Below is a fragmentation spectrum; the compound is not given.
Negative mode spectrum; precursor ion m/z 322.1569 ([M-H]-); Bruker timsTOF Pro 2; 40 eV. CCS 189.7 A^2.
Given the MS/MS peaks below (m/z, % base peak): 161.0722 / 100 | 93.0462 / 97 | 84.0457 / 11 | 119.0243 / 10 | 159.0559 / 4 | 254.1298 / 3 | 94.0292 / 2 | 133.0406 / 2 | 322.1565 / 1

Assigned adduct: [M-H]-. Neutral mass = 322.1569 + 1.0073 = 323.1642 Da.
Mass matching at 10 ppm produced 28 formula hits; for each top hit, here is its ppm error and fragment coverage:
C16H22FN3O3 -1.1 ppm, 99%
C19H21N3O2 +2.5 ppm, 100%
C12H18FN9O +7.2 ppm, 100%
Equal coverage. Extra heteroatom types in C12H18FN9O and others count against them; C19H21N3O2 stands (+2.5 ppm, RDBE 11).
Given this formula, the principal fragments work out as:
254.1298 C15H16N3O-, loss of C4H4O
161.0722 C9H9N2O-, loss of C10H11NO
159.0559 C9H7N2O-, loss of C10H13NO
119.0243 C6H3N2O-, loss of C13H17NO
93.0462 C5H5N2-, loss of C14H15NO2
84.0457 C4H6NO-, loss of C15H14N2O
Which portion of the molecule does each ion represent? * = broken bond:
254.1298 *Nc1cc(C(=O)NCc2cc(C)cc(C)c2)ccn1
161.0722 *c1ccnc(NC(=O)C2CC2)c1
159.0559 *c1ccnc(NC(=O)C2CC2)c1
93.0462 *Nc1cc(*)ccn1
So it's Cc1cc(C)cc(CNC(=O)c2ccnc(NC(=O)C3CC3)c2)c1, which fits C19H21N3O2.
Closely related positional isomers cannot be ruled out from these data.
